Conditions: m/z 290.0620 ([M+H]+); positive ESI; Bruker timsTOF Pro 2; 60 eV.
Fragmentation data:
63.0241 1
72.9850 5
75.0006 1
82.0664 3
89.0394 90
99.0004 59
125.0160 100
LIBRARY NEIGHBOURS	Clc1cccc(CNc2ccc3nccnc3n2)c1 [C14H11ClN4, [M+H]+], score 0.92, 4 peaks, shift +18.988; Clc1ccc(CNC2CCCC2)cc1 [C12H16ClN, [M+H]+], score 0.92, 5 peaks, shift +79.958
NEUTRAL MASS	289.0539
CANDIDATE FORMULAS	C9H17ClFNO4S (-1.3 ppm), C12H16ClNO3S (+2.7 ppm), C9H14ClF2NO5 (+6.5 ppm), C13H8F5NO (+7.3 ppm), C13H11N3O3S (+9.0 ppm); 50 CHNOPSFCl formulas within 10 ppm
FORMULA	C12H16ClNO3S
FRAGMENTS	125.0160 C7H6Cl+, 89.0394 C7H5+
DIAGNOSTIC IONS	125.0160 = chlorobenzyl
SMILES	Cc1ccc(S(=O)(=O)N2CCCC(O)C2)cc1Cl
NAME	(3S)-1-(3-chloro-4-methylbenzenesulfonyl)piperidin-3-ol
